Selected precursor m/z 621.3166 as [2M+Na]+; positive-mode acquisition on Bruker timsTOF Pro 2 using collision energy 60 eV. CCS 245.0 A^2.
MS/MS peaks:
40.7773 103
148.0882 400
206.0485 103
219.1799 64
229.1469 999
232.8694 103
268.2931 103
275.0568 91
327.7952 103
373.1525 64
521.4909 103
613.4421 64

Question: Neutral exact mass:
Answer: 299.1634
Question: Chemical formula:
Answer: C17H21N3O2
Question: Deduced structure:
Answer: C(Oc1cc(CNC(=O)c2ccc(C)n2C)ccn1)C1CC1
